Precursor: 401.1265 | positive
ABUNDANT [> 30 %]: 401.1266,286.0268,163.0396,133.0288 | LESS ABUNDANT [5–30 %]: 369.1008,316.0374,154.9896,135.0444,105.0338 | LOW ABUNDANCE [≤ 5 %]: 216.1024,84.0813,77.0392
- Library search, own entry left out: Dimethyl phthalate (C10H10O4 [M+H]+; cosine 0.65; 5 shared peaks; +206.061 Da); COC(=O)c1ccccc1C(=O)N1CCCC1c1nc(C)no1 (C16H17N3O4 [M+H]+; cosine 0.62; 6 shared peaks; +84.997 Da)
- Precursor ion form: [M+H]+
- Possible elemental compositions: C21H21ClN2O4 (+0.6 ppm), C12H17F5N8S (-6.2 ppm), C23H17FN4S (+8.6 ppm); 183 CHNOPSFCl formulas within 10 ppm
- What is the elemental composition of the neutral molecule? C21H21ClN2O4
- Major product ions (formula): 369.1008 C20H18ClN2O3+, 316.0374 C16H11ClNO4+, 286.0268 C15H9ClNO3+, 216.1024 C13H14NO2+, 163.0396 C9H7O3+, 135.0444 C8H7O2+, 133.0288 C8H5O2+, 105.0338 C7H5O+
- Name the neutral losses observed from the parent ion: CH4O (methanol) to 369.1008, C5H11N (piperidine) to 316.0374
- So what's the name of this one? methyl 3-{[3-chloro-4-(piperidine-1-carbonyl)phenyl]carbamoyl}benzoate
- Predicted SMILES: COC(=O)c1cccc(C(=O)Nc2ccc(C(=O)N3CCCCC3)c(Cl)c2)c1
- Instrument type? Bruker timsTOF Pro 2
- Energy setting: 20/40/60 eV combined
- CCS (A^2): 195.0
